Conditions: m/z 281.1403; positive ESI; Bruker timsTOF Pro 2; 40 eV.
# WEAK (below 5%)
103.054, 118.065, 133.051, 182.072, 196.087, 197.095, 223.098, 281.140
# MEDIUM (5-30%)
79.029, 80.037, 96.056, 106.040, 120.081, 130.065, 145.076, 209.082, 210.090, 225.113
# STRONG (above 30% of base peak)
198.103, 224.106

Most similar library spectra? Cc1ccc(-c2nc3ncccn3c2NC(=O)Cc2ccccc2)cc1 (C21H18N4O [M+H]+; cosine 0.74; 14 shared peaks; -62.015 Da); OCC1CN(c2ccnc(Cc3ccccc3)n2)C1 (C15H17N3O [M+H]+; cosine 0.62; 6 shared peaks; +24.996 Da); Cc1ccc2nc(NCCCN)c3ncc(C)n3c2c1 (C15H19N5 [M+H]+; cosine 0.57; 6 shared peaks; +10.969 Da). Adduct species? [M+H]+. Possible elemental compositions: C16H16N4O (+2.2 ppm), C15H20O5 (+7.0 ppm), C11H22FN2O3P (-7.8 ppm), C13H20N4OS (-9.8 ppm); 19 CHNOPSFCl formulas within 10 ppm. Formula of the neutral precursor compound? C16H16N4O. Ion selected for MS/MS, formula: C16H17N4O+. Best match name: N-[2-(4-methylphenyl)imidazo[1,2-a]pyrimidin-3-yl]propanamide. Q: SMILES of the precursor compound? CCC(=O)Nc1c(-c2ccc(C)cc2)nc2ncccn12.
